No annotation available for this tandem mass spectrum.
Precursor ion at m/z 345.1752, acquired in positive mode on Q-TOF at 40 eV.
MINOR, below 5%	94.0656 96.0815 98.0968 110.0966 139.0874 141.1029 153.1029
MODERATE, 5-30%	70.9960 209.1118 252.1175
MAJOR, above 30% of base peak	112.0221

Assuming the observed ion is [M+H]+, M is 345.1752 - 1.0073 = 344.1679 Da.
Formula: C18H24N4OS, +2.4 ppm, RDBE 9 (one of 49 candidates at 10 ppm).
Here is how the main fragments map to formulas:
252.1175 C12H18N3OS+, loss of C6H7N
209.1118 C11H17N2S+, loss of C7H8N2O
139.0874 C7H11N2O+, loss of C11H14N2S
112.0221 C5H6NS+, loss of C13H19N3O
Cleavage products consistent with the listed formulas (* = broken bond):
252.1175 *C(=O)NCC1CCN(Cc2csc(C)n2)CC1
209.1118 *CC1CCN(Cc2csc(C)n2)CC1
139.0874 *C(=O)NCC1CCN(*)CC1
112.0221 *Cc1csc(C)n1
Annotation: Cc1nc(CN2CCC(CNC(=O)Nc3ccccc3)CC2)cs1, C18H24N4OS
